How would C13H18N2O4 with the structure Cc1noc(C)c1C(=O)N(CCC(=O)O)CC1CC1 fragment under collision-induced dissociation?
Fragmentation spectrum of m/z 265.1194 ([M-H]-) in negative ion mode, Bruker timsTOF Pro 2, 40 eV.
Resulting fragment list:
Product m/z, I [%], ion
65.9971, 7, C3NO-
96.0450, 100, C5H6NO-
148.0741, 4, 
193.0974, 25, C10H13N2O2-
CCS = 172.7
